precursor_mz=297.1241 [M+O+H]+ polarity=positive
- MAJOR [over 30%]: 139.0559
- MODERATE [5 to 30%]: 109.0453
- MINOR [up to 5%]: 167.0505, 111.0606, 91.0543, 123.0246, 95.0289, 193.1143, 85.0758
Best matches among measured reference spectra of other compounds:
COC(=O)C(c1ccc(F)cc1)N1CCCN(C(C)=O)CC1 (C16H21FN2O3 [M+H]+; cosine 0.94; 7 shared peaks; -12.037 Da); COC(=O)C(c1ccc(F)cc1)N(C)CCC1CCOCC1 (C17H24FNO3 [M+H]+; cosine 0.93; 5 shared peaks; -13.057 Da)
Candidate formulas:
C12H19F3N2S (-0.7 ppm), C14H17FN2O3 (-1.5 ppm), C17H16N2O2 (+2.6 ppm), C12H17ClN6 (+5.7 ppm); 23 CHNOPSFCl formulas within 10 ppm
What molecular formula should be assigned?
C17H16N2O2
Major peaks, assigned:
167.0505 C12H7O+; 139.0559 C11H7+; 91.0543 C7H7+
Substructure-indicative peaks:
91.0543 = benzyl/tropylium
From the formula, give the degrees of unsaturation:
11
Annotation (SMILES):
Cc1ncoc1C(=O)NC(C)c1ccc2ccccc2c1
Which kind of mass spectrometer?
Bruker timsTOF Pro 2
Which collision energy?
40 eV
Collision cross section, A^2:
167.1
